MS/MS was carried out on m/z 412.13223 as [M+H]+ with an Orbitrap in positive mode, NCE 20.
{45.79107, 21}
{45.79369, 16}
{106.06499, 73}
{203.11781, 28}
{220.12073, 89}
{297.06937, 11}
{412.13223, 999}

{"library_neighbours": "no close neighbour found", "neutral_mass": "411.1253", "candidate_formulas": "C19H23FNO6P (+0.6 ppm), C21H21N3O4S (-0.8 ppm), C15H22N7O3PS (+1.7 ppm), C23H23Cl2N3 (-4.7 ppm); 91 CHNOPSFCl formulas within 5 ppm", "formula": "C21H21N3O4S", "fragments": "220.12073 C12H16N2O2+, 106.06499 C7H8N+", "groups": "amide; aniline nitrogen; sulfonamide; benzene ring; pyridine; morpholine", "smiles": "O=C(Cc1ccc(NS(=O)(=O)c2cccc3cccnc23)cc1)N1CCOCC1"}
